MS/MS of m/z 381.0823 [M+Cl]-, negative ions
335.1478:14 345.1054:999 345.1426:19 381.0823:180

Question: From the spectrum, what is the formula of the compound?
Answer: C13H22N4O3S2
Question: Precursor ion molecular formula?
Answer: C13H22ClN4O3S2-
Question: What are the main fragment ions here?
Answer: 345.1054 C13H21N4O3S2-
Question: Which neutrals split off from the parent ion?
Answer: ClH (hydrogen chloride) to 345.1054
Question: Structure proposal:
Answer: CSCC(C)(O)CNc1ccc(S(=O)(=O)NCC2CC2)nn1
Question: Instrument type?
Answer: Orbitrap ID-X
Question: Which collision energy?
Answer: 15% (normalized)
